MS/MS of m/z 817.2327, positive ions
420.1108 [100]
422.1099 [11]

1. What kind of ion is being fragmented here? [2M+Na]+
2. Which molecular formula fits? C19H19N5O3S
3. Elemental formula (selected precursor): C38H38N10NaO6S2+
4. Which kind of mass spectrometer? Bruker timsTOF Pro 2
5. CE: stepped 20/40/60 eV
6. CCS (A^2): 258.6
